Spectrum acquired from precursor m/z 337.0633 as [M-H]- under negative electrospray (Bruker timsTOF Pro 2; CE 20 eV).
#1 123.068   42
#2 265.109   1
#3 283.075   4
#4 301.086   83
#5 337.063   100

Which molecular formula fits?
C15H16Cl2N4O
Major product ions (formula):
301.086 C15H14ClN4O-; 283.075 C15H12ClN4-; 123.068 C5H7N4-
Suggested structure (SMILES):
n1ccc(N)nc1CNC(=O)C(C)Cc1ccc(Cl)cc1Cl
